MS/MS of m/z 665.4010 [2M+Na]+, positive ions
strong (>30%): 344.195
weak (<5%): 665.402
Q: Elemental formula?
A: C17H27N3O3
Q: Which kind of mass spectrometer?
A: Bruker timsTOF Pro 2
Q: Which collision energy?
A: 20/40/60 eV combined
Q: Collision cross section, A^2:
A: 256.5
